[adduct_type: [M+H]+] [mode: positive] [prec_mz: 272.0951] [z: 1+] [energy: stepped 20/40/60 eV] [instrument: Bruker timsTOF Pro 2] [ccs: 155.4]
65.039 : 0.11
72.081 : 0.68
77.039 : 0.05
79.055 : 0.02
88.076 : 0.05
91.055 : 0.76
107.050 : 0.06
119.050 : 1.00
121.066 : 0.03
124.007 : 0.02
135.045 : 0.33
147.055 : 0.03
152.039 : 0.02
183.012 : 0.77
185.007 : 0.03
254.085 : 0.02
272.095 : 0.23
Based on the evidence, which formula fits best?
C12H17NO4S
Any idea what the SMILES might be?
CCN(CCO)S(=O)(=O)c1ccc2c(c1)CCO2
Compound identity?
N-ethyl-N-(2-hydroxyethyl)-2,3-dihydro-1-benzofuran-5-sulfonamide
